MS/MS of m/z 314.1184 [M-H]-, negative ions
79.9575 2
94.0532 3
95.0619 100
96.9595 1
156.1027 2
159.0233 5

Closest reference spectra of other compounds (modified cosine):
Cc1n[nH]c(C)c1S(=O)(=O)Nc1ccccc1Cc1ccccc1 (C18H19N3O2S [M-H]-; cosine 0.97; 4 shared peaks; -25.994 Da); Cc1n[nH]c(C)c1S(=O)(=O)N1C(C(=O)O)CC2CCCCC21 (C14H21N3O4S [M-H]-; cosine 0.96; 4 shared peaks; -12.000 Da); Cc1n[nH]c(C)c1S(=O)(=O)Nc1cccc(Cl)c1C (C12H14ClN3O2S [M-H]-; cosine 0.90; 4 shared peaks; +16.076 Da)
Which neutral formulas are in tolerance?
C13H21N3O4S (+1.3 ppm), C19H16F3N (+7.0 ppm), C11H24ClFN3O2P (-7.0 ppm); 46 CHNOPSFCl formulas within 10 ppm
Elemental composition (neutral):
C13H21N3O4S
Interpreted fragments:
159.0233 C5H7N2O2S-, 95.0619 C5H7N2-, 94.0532 C5H6N2-
Putative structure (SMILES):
[nH]1nc(C)c(S(=O)(=O)N2CCCCCCC2C(=O)O)c1C
Instrument:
Bruker timsTOF Pro 2
Which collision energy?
60 eV
CCS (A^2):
167.1
